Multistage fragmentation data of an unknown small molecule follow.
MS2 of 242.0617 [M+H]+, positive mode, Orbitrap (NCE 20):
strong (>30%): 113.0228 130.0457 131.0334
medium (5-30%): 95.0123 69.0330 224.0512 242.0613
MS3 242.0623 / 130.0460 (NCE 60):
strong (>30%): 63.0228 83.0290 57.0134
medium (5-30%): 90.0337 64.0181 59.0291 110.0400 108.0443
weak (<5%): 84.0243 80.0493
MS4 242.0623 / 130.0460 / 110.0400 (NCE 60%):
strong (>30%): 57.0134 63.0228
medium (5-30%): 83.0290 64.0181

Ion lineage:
C11H10F2NO3+, minus C5H4O3 gives C6H6F2N+, minus FH gives C6H5FN+
1. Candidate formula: C11H9F2NO3
2. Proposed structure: O=C(O)C1(C(=O)Nc2c(F)cccc2F)CC1
